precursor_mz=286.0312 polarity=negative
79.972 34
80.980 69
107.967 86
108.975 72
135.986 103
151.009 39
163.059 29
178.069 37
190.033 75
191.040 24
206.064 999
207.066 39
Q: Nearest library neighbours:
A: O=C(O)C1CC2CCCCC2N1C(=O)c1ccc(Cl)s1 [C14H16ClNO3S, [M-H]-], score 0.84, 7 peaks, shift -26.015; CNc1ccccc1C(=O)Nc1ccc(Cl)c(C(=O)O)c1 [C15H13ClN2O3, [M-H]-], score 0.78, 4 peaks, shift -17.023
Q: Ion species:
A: [M-H]-
Q: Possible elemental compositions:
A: C12H14ClNO3S (+0.6 ppm), C10H7F6NO2 (+1.3 ppm), C8H13ClF2N3O2P (-6.0 ppm); 48 CHNOPSFCl formulas within 10 ppm
Q: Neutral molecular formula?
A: C12H14ClNO3S
Q: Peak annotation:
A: 206.064 C11H12NOS-; 190.033 C10H8NOS-; 135.986 C6H2NOS-
Q: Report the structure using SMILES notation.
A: CC1CCCN(C(=O)c2ccc(Cl)s2)C1C(=O)O
Q: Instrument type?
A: Bruker timsTOF Pro 2
Q: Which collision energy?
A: 40 eV
Q: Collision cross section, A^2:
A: 163.2
